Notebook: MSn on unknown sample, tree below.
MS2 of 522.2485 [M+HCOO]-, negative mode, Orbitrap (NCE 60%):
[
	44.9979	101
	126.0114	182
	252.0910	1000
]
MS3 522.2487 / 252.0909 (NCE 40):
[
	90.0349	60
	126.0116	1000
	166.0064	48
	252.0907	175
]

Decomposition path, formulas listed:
C25H37ClN5O5-, minus C13H22N2O4 gives C12H15ClN3O-
- Write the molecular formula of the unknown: C24H36ClN5O3
- Suggested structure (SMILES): CCC(CC)C(=O)N1CCC(NC(=O)N2CCN(CC(=O)Nc3ccccc3Cl)CC2)CC1
